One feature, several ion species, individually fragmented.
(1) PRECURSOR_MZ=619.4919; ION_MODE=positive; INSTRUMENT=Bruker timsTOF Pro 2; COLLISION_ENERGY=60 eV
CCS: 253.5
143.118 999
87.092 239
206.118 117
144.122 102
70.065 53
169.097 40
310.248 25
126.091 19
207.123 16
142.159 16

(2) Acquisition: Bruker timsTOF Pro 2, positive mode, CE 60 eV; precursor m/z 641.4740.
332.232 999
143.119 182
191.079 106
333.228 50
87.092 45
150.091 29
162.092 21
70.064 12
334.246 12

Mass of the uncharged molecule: 309.2423 from 619.4919 as [2M+H]+, 309.2424 from 641.4740 as [2M+Na]+.
- What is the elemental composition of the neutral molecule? C17H31N3O2
- Major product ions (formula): from the [2M+H]+ precursor, 169.097 C8H13N2O2+; 143.118 C7H15N2O+; 87.092 C4H11N2+; 70.065 C4H8N+
- Propose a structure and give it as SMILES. CCC(=O)N1CCC(NC(=O)NC(C)CC2CCCCC2)C1
